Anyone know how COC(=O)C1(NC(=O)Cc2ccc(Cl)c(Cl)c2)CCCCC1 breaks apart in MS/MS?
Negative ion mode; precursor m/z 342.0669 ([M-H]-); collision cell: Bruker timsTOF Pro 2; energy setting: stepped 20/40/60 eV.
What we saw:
Dominant (> 30 %) | 158.9775 [C7H5Cl2-]	266.0517 [C14H14Cl2N-]
Intermediate (5–30 %) | 342.0684 [C16H18Cl2NO3-]	310.0420 [C15H14Cl2NO2-]
CCS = 178.6
